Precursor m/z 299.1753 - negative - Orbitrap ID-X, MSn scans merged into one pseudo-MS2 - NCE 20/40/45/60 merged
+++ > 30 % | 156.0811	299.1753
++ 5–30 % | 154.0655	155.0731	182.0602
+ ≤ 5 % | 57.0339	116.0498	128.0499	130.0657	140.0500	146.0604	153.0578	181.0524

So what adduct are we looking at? [M-H]-
Formulas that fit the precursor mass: C8H22F2N8O2 (-2.7 ppm), C18H24N2O2 (-4.0 ppm), C16H23F3N2 (+4.1 ppm), C9H26FN6O2P (-4.4 ppm), C10H26ClFN6O (-5.0 ppm); 10 CHNOPSFCl formulas within 5 ppm
Suggest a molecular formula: C18H24N2O2
Assign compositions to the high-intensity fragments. 182.0602 C12H8NO-, 156.0811 C11H10N-, 155.0731 C11H9N-, 154.0655 C11H8N-
Which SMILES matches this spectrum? CC(C)OCCCN1C(=O)CCC1c1c[nH]c2ccccc12
